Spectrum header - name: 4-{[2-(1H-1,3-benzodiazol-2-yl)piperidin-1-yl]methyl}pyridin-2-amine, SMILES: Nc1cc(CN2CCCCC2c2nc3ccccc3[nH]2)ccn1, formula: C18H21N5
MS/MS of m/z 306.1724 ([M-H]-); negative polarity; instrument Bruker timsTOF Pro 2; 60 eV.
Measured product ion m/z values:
**abundant** 143.0620
**less abundant** 117.0456, 130.0533, 131.0614, 142.0405
**low abundance** 141.0452
CCS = 177.3
